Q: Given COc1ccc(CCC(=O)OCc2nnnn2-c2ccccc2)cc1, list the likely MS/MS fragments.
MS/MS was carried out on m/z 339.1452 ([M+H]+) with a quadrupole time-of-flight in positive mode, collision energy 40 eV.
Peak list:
77.0386:6 [C6H5+]
91.0545:2 [C7H7+]
104.0497:8
119.0607:5
121.0652:100 [C8H9O+]
131.0608:31
135.0806:2 [C9H11O+]
177.0775:9 [C8H9N4O+]
